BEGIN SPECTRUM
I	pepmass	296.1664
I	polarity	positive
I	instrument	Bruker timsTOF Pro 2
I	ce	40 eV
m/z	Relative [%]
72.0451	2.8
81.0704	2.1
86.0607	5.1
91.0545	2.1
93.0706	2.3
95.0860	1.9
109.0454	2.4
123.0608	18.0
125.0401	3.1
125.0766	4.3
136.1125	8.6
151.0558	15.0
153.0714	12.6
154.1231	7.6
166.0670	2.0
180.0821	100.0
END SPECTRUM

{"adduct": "[M+H]+", "candidate_formulas": "C16H22FNO3 (+2.5 ppm), C13H27Cl2N3 (+3.1 ppm), C13H26FNO3S (-8.9 ppm); 18 CHNOPSFCl formulas within 10 ppm", "formula": "C16H22FNO3", "fragments": "180.0821 C10H11FNO+; 154.1231 C9H16NO+; 153.0714 C9H10FO+; 151.0558 C9H8FO+; 136.1125 C9H14N+; 125.0766 C8H10F+; 123.0608 C8H8F+; 86.0607 C4H8NO+", "smiles": "OC(CN1CCOc2cccc(F)c2C1)C1(O)CCCC1"}
